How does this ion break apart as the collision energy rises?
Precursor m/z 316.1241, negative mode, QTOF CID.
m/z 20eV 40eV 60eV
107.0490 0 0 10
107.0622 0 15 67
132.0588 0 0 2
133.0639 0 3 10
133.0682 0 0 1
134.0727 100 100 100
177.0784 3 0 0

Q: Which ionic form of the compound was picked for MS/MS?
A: [M-H]-
Q: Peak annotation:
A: 134.0727 C7H8N3-, 107.0622 C6H7N2-
Q: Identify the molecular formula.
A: C15H19N5OS
Q: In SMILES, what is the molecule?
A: Cc1cnc(C(C)CNC(=O)Nc2cnc(C3CC3)nc2)s1
